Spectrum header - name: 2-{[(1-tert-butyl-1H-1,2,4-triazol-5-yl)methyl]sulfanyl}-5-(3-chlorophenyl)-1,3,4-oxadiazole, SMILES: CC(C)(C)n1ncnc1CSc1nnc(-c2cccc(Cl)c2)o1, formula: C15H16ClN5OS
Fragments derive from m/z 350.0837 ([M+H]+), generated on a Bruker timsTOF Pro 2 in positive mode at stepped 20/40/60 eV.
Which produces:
- 30-100%: 294.022
- 5-30%: 114.013	212.989	181.017	111.001	82.041
- 0-5%: 83.049	179.001	138.997	138.011	157.019
